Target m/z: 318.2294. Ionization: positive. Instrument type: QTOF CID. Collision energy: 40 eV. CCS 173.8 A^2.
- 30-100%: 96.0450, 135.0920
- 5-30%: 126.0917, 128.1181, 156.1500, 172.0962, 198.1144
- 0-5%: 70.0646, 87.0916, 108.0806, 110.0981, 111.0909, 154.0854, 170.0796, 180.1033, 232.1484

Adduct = [M+H]+
Formula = C17H27N5O
Smiles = CC1CCc2n[nH]cc2C1C(=O)N1CCC(N2CCNCC2)C1
